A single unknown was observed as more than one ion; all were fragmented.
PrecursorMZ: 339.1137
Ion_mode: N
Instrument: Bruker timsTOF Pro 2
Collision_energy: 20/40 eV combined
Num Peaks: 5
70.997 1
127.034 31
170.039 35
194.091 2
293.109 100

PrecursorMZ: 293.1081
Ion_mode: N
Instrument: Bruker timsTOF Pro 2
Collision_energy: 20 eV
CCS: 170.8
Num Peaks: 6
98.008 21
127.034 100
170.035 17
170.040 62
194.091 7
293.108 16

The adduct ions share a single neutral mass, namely 294.1155 from 339.1137 as [M+HCOO]-, 294.1154 from 293.1081 as [M-H]-.
1. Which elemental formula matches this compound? C13H18N4O2S
2. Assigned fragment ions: from the [M-H]- precursor, 170.040 C6H8N3OS-, 127.034 C5H7N2S-, 98.008 C4H4NS-
3. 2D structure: Cc1ncsc1CNC(=O)NC(C)c1c(C)noc1C
4. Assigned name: 1-[1-(3,5-dimethyl-1,2-oxazol-4-yl)ethyl]-3-[(4-methyl-1,3-thiazol-5-yl)methyl]urea
